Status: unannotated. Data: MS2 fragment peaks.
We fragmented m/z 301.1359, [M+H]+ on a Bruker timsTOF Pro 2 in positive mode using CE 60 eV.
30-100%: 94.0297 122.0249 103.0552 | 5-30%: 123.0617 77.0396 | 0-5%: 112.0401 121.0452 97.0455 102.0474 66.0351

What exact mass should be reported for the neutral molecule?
300.1274
Formula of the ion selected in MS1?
C17H18FN2O2+
Assign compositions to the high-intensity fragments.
123.0617 C8H8F+, 122.0249 C6H4NO2+
Proposed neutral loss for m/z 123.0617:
C9H10N2O2
Formula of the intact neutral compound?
C17H17FN2O2
Unsaturation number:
10
Structure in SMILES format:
O=C(c1cccnc1O)N(CCc1cccc(F)c1)C1CC1
